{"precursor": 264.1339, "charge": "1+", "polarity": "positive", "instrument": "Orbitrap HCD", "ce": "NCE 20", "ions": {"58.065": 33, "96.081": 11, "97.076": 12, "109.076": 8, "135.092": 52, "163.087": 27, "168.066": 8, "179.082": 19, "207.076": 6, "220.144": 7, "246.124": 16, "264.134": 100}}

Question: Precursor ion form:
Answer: [M+H]+
Question: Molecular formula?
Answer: C13H17N3O3
Question: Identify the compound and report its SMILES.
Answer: Cc1c(C2C(C(=O)O)CC(=O)N2C2CC2)cnn1C
